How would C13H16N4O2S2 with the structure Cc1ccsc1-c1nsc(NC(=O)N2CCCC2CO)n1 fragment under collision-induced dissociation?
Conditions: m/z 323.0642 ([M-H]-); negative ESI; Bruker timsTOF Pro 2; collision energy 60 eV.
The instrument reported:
138.067 1.00
168.078 0.72
150.067 0.26
166.063 0.21
82.066 0.10 [C5H8N-]
109.012 0.09
139.050 0.07
96.021 0.06
80.050 0.06 [C5H6N-]
80.980 0.05 [C4HS-]
110.036 0.04
93.045 0.04 [C5H5N2-]
72.987 0.04
139.053 0.03
195.999 0.03 [C7H6N3S2-]
82.997 0.02 [C4H3S-]
154.986 0.02
Collision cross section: 179.5
